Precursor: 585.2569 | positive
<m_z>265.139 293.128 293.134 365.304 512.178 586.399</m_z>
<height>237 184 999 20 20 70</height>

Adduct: [2M+H]+
Neutral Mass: 292.1245
Formula: C15H20N2O2S
Smiles: CCC1C(=O)NCCN1C(=O)c1cc(SC)ccc1C
Instrument: Bruker timsTOF Pro 2
Collision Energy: 20 eV
Ccs: 230.7
